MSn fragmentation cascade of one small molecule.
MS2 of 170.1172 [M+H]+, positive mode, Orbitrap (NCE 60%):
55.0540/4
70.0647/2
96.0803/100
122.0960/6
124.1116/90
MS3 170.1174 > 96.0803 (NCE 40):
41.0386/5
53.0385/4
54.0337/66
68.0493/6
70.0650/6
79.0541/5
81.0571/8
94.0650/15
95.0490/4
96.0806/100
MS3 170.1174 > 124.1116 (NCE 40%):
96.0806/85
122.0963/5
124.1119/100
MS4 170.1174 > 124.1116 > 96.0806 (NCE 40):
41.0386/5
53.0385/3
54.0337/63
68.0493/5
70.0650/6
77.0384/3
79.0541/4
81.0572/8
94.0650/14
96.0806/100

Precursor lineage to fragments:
C9H16NO2+ -(C3H6O2)-> C6H10N+
C9H16NO2+ -(CH2O2)-> C8H14N+ -(C2H4)-> C6H10N+
{"formula": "C9H15NO2", "smiles": "C1CC2CCCC(C(=O)O)N2C1"}
